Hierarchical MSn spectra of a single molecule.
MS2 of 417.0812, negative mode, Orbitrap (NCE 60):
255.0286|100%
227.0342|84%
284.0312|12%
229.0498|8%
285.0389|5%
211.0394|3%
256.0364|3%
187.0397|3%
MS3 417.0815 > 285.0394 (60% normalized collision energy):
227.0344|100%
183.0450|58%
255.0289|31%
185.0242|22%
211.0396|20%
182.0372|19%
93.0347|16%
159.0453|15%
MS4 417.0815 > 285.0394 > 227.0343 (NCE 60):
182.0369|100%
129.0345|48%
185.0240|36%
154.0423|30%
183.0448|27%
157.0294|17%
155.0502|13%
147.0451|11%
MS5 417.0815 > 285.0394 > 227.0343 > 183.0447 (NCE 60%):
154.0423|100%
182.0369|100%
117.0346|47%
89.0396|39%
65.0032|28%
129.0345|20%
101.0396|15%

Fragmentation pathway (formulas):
C20H17O10- -(C5H8O4)-> C15H9O6- -(C2H2O2)-> C13H7O4- -(CO2)-> C12H7O2-
- Which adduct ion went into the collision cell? [M-H]-
- What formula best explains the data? C20H18O10
- What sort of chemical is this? Flavonoid glycosides
- Which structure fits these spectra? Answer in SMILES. O=c1c(OC2OC(CO)C(O)C2O)c(-c2ccc(O)cc2)oc2cc(O)cc(O)c12
- Identified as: Juglanin
- Found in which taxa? Rosa gallica, Polygonum aviculare, Phlebodium decumanum, among others
